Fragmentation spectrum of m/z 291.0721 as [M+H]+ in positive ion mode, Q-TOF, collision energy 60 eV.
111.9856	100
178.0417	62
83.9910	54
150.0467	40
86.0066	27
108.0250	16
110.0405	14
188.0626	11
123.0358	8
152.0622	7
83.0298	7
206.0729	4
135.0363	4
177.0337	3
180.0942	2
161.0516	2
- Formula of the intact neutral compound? C13H11FN4OS
- Write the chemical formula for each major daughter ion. 206.0729 C10H9FN3O+; 188.0626 C10H7FN3+; 178.0417 C8H5FN3O+; 152.0622 C7H7FN3+; 150.0467 C7H5FN3+; 135.0363 C7H4FN2+; 111.9856 C4H2NOS+
- Structure, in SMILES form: CCn1c(NC(=O)c2cscn2)nc2cc(F)ccc21
